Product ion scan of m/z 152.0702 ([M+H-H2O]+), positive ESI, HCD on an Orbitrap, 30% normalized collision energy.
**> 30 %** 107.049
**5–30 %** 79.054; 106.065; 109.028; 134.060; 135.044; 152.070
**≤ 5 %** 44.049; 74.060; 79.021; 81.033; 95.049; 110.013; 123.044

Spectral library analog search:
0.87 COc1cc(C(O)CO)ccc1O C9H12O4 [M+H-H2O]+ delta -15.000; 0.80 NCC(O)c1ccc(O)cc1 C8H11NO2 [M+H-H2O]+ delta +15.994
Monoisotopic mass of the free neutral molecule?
169.0739
Which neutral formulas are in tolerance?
C6H13F2NS (-1.1 ppm), C8H11NO3 (-2.4 ppm)
Neutral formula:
C8H11NO3
What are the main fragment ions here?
135.044 C8H7O2+, 134.060 C8H8NO+, 107.049 C7H7O+
Is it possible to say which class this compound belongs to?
Phenols / Benzenediols
NP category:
Alkaloids / Tyrosine alkaloids
Chemical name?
norepinephrine
SMILES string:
NCC(O)c1ccc(O)c(O)c1
